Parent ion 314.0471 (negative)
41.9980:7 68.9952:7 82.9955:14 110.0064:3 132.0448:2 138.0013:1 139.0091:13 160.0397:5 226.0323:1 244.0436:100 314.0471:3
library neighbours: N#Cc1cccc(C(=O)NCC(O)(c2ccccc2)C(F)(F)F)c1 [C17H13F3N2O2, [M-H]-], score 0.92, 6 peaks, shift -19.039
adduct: [M-H]-
formula: C14H12F3NO2S
fragments: 244.0436 C13H10NO2S-; 160.0397 C9H6NO2-; 139.0091 C6H5NOS-; 68.9952 CF3-; 41.9980 CNO-
diagnostic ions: 41.9980 = cyanate
smiles: C(NC(=O)c1ccsc1)C(O)(c1ccccc1)C(F)(F)F
instrument: Orbitrap ID-X
collision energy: NCE 15/20/60 merged
